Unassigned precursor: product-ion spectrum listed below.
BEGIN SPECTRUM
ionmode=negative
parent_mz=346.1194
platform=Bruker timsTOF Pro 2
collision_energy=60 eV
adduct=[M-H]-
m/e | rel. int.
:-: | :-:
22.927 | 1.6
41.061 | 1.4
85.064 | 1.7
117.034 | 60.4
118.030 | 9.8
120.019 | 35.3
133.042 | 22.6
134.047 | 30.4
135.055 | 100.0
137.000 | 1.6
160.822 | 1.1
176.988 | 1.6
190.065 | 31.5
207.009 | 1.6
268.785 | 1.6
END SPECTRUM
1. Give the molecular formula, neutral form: C20H17N3O3
2. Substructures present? amide; benzene ring; furan; imidazole
3. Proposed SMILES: O=C(Nc1cccc(OCCn2ccnc2)c1)c1coc2ccccc12
